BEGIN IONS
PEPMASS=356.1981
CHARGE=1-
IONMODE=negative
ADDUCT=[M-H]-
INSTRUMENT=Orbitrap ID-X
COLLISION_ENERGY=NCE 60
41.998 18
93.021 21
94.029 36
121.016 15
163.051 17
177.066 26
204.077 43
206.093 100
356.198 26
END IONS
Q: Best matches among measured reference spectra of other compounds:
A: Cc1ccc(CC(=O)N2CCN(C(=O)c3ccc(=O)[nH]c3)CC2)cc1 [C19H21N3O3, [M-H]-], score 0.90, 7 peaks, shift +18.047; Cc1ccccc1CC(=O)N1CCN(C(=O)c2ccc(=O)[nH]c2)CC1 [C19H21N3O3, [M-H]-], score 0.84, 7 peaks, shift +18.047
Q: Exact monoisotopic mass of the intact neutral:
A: 357.2052
Q: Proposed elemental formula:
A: C20H27N3O3
Q: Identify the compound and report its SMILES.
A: c1cc(=O)[nH]cc1C(=O)N1CCN(C(=O)C2CC2C2CCCCC2)CC1
